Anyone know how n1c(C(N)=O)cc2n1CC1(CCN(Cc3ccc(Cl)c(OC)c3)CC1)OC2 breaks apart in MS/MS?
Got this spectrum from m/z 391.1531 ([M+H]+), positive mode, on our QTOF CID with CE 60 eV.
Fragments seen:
155.0265	100
125.0161	40
105.0344	17
112.0085	12
91.0551	12
89.0398	8
77.0396	5
140.0031	5
99.0007	4
Collision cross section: 204.4
